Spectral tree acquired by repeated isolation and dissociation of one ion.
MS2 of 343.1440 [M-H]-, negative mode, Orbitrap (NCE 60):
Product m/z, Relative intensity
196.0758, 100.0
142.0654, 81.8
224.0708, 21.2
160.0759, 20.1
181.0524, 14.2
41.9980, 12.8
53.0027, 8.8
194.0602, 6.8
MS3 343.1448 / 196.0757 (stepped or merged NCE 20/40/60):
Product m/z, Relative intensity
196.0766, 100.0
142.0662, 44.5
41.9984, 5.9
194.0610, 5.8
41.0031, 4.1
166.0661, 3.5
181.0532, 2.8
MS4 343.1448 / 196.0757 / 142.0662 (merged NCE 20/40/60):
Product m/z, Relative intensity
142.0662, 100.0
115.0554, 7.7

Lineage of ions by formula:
C22H19N2O2-, minus C9H9NO gives C13H10NO-, minus C3H2O gives C10H8N-
formula: C22H20N2O2
smiles: Cc1ccccc1N1CC(C(=O)Nc2ccc3ccccc3c2)CC1=O
